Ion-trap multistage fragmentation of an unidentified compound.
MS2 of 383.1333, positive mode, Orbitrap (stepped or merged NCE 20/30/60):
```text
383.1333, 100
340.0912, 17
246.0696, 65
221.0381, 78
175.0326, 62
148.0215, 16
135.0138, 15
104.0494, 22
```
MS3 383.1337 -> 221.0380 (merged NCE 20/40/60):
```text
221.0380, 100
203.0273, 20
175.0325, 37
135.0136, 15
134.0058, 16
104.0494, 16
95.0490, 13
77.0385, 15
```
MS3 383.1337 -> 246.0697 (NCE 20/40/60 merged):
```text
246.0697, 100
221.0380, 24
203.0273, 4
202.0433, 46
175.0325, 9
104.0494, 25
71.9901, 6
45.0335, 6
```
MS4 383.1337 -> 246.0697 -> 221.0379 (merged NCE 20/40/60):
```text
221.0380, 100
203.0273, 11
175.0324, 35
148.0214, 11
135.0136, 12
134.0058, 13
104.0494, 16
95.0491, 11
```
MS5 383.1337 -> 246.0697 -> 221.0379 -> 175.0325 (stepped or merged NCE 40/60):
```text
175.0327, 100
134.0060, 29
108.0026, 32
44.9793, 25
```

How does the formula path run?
C20H20FN4OS+ -(C8H8FN)-> C12H12N3OS+
adduct	[M+H]+
formula	C20H19FN4OS
smiles	O=C(c1csc(Nc2ccccc2)n1)N1CCN(c2ccccc2F)CC1
